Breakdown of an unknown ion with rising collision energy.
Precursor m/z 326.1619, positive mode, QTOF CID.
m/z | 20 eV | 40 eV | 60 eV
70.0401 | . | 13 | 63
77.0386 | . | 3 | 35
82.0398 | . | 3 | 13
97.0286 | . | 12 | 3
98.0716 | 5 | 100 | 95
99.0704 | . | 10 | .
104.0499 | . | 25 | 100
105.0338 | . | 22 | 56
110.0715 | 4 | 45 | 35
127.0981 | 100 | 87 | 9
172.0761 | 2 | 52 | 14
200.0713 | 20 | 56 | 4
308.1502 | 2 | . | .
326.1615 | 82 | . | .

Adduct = [M+H]+
Fragments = 200.0713 C12H10NO2+; 172.0761 C11H10NO+; 127.0981 C5H11N4+; 110.0715 C5H8N3+; 98.0716 C4H8N3+; 82.0398 C3H4N3+; 77.0386 C6H5+; 70.0401 C2H4N3+
Formula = C17H19N5O2
Smiles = o1c(-c2ccccc2)nc(CC(=O)NCc2nncn2CC)c1C
